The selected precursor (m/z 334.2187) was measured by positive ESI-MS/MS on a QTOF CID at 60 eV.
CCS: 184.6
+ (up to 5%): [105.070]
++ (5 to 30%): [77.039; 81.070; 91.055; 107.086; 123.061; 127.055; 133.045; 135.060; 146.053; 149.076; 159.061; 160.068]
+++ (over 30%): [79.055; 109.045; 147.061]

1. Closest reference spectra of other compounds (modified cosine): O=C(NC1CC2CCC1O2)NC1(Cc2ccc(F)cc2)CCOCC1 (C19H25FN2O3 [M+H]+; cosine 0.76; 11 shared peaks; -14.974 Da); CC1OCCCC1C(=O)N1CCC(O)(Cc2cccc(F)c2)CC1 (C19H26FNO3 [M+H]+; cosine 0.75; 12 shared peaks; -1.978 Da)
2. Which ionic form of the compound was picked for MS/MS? [M+H]+
3. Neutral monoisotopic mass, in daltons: 333.2104
4. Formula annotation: C20H28FNO2
5. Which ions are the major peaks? 147.061 C10H8F+; 109.045 C7H6F+; 81.070 C6H9+; 79.055 C6H7+; 77.039 C6H5+
6. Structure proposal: O=C(CCC1CCCC1)NCC1(c2cccc(F)c2)CCOCC1
7. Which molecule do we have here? 3-cyclopentyl-N-{[4-(3-fluorophenyl)oxan-4-yl]methyl}propanamide
